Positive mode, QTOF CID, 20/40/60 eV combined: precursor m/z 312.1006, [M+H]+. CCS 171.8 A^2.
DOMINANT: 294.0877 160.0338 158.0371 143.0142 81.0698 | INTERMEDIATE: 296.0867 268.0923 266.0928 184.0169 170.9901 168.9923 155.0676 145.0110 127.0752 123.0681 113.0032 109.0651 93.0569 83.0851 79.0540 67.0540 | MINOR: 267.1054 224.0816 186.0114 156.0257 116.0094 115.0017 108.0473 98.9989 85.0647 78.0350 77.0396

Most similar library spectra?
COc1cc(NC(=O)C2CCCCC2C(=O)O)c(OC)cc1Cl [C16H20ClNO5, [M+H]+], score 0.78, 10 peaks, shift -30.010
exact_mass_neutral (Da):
311.0924
Determine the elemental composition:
C15H18ClNO4
Propose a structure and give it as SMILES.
COc1ccc(Cl)cc1NC(=O)CC1(C(=O)O)CCCC1
Putative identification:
1-{[(5-chloro-2-methoxyphenyl)carbamoyl]methyl}cyclopentane-1-carboxylic acid
